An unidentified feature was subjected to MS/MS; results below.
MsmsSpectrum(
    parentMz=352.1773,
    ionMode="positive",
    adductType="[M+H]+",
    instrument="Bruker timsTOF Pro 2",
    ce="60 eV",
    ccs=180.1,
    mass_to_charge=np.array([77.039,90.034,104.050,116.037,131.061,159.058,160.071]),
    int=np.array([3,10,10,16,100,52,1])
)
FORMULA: C19H21N5O2
SMILES: COc1ccnc(N2CCN(C(=O)c3ccc4c(c3)ncn4C)CC2)c1
